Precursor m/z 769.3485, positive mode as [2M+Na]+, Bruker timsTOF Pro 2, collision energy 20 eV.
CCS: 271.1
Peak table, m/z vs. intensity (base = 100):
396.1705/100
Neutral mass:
373.1790
Formula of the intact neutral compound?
C23H23N3O2
Best-matching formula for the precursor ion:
C46H46N6NaO4+
